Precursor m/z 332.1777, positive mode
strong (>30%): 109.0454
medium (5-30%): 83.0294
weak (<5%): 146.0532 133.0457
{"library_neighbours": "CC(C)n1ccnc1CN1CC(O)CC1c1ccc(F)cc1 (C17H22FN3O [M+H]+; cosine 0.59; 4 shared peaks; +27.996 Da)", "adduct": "[M+H]+", "candidate_formulas": "C15H23F2N3O3 (-1.0 ppm), C9H24F2N7O2P (+2.1 ppm), C18H22FN3O2 (+2.5 ppm), C13H22F5N3O (+6.4 ppm); 38 CHNOPSFCl formulas within 10 ppm", "formula": "C18H22FN3O2", "rdbe": "9", "groups": "amide; benzene ring; pyrazole; aryl fluoride", "name": "2-(3,5-dimethyl-1H-pyrazol-1-yl)-N-[(4-fluorophenyl)(oxolan-2-yl)methyl]acetamide", "smiles": "Cc1cc(C)n(CC(=O)NC(c2ccc(F)cc2)C2CCCO2)n1", "instrument": "Bruker timsTOF Pro 2", "collision_energy": "60 eV", "ccs": "183.4"}
